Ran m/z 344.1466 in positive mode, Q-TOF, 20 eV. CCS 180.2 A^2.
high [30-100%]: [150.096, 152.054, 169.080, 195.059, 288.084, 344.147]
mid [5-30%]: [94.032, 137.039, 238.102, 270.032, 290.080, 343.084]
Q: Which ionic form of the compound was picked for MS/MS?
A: [M+H]+
Q: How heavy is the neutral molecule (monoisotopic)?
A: 343.1388
Q: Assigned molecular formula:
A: C15H25N3O2S2
Q: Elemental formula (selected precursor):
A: C15H26N3O2S2+
Q: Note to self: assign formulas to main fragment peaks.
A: 288.084 C11H18N3O2S2+; 169.080 C8H13N2S+; 152.054 C8H10NS+
Q: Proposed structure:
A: CC(NC(=O)NCCS(=O)C(C)(C)C)c1csc(C2CC2)n1
Q: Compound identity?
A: 1-[1-(2-cyclopropyl-1,3-thiazol-4-yl)ethyl]-3-[2-(2-methylpropane-2-sulfinyl)ethyl]urea
